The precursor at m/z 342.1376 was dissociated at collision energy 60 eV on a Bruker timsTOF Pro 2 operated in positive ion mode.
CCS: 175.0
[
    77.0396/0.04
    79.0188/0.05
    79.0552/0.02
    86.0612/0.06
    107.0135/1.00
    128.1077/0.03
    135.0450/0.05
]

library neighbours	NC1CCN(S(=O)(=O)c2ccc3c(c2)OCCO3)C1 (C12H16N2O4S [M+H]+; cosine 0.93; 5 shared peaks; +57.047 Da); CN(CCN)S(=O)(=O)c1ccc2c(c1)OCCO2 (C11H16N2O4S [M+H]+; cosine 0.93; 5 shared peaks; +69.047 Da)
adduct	[M+H]+
neutral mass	341.1297
candidate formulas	C13H24FNO6S (-1.5 ppm), C16H23NO5S (+1.8 ppm), C18H20N3O2P (+3.0 ppm); 53 CHNOPSFCl formulas within 10 ppm
formula	C16H23NO5S
fragments	135.0450 C8H7O2+, 128.1077 C7H14NO+, 107.0135 C6H3O2+, 86.0612 C4H8NO+, 79.0188 C5H3O+, 77.0396 C6H5+
diagnostic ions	77.0396 = phenyl
rdbe	6
smiles	CC(C)(C)C1CN(S(=O)(=O)c2cccc3c2OCCO3)CCO1
